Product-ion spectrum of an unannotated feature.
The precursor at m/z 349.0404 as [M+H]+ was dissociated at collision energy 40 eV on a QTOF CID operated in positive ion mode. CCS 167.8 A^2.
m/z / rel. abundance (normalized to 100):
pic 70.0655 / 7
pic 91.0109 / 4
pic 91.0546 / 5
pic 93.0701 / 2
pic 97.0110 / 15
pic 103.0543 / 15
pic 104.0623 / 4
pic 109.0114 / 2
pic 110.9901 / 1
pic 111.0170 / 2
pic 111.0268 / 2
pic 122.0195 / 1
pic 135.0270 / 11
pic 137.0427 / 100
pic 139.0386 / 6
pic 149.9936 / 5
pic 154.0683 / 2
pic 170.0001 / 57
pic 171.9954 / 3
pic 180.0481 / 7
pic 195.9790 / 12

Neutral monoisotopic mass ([M+H]+): 349.0404 - 1.0073 = 348.0331 Da
How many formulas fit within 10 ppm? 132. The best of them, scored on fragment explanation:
C12H11F3N4OS2 +1.4 ppm, 100%
C12H11F2N2O6P +2.4 ppm, 100%
C11H10F2N4O5S -2.5 ppm, 100%
C10H13F4N2O3PS +3.0 ppm, 100%
Coverage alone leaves C12H11F3N4OS2 and C12H11F2N2O6P tied. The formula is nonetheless C12H11F3N4OS2 (+1.4 ppm, RDBE 8).
Fragment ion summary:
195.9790 C4HF3N3OS+, loss of C8H11NS
180.0481 C9H10NOS+, loss of C3H2F3N3S
170.0001 C3H3F3N3S+, loss of C9H9NOS
149.9936 C3H2F2N3S+, loss of C9H10FNOS
97.0110 C5H5S+, loss of C7H7F3N4OS
70.0655 C4H8N+, loss of C8H4F3N3OS2; pyrrolinium (proline/pyrrolidine immonium)
Interpreted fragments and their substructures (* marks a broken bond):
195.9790 *C(=O)Nc1nnc(C(F)(F)F)s1
180.0481 *C(=O)N1CCCC1c1cccs1
170.0001 *Nc1nnc(C(F)(F)F)s1
97.0110 *C(*)c1cccs1
Answer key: 2-(thiophen-2-yl)-N-[5-(trifluoromethyl)-1,3,4-thiadiazol-2-yl]pyrrolidine-1-carboxamide (C12H11F3N4OS2); SMILES O=C(Nc1nnc(C(F)(F)F)s1)N1CCCC1c1cccs1
